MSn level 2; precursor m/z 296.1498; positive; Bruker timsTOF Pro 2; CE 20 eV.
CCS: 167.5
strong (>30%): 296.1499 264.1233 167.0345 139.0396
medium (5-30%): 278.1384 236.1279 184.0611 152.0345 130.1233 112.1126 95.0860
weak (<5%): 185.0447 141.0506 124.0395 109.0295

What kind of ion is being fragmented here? [M+H]+. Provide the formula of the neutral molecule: C15H21NO5. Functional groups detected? ester, amide, alcohol, methoxy, furan. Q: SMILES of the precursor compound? COC(=O)Cc1occc1C(=O)NC1CCCCC1CO.
